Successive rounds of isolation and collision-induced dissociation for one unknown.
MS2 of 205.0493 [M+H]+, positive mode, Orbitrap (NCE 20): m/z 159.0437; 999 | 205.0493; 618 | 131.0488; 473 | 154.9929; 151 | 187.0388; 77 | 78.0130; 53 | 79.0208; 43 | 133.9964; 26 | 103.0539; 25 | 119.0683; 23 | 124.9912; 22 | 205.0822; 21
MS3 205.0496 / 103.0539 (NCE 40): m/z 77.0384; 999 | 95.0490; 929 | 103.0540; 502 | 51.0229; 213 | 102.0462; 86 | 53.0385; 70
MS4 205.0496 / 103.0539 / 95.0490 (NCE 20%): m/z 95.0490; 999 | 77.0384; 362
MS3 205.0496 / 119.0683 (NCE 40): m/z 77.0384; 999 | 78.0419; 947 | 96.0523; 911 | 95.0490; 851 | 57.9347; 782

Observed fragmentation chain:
C11H9O4+, minus C3H2O4 gives C8H7+
{"formula": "C11H8O4", "smiles": "Cc1c(C(=O)O)oc(=O)c2ccccc12"}
